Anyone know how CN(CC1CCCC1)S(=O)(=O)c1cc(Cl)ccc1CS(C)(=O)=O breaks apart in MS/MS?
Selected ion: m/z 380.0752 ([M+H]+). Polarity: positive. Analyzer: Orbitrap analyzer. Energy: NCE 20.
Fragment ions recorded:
strong (>30%): 266.9546 297.9972
medium (5-30%): 83.0850 204.9716 218.0035
